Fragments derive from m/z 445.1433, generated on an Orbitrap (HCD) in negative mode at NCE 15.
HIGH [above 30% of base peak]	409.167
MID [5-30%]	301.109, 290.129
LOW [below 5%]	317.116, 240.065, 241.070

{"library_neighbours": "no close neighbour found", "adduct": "[M+Cl]-", "neutral_mass": "410.1743", "candidate_formulas": "C25H22N4O2 (-0.9 ppm), C15H28F2N6OS2 (+1.2 ppm), C12H27ClN10O2S (+2.8 ppm), C19H28Cl2N6 (-3.3 ppm), C17H29ClF2N4OS (+5.0 ppm); 66 CHNOPSFCl formulas within 5 ppm", "formula": "C25H22N4O2", "fragments": "409.167 C25H21N4O2-, 301.109 C18H13N4O-, 290.129 C18H16N3O-", "smiles": "COc1ccccc1C1C(C(=O)Nc2ccccc2)=C(C)Nc2nc3ccccc3n21"}
